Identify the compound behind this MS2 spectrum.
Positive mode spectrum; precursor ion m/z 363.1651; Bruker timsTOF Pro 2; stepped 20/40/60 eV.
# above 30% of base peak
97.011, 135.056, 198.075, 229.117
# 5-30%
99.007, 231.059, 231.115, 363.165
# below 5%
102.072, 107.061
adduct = [M+H]+
fragments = 229.117 C11H18FN2S+; 135.056 C7H7N2O+; 97.011 C5H5S+
formula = C18H23FN4OS
smiles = Cc1cnccc1NC(=O)N(C)CC1CC(F)CN1Cc1cccs1
